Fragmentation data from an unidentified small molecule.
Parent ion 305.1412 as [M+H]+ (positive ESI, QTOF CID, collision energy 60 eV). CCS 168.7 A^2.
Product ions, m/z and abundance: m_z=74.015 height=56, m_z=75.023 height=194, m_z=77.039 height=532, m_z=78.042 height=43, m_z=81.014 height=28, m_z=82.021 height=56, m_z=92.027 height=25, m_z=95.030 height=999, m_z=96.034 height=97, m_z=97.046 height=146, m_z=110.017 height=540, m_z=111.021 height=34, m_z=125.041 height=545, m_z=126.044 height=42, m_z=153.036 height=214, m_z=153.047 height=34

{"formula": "C15H17FN4O2", "smiles": "COc1cc(C(=O)N2CCCCC2c2nc[nH]n2)ccc1F"}
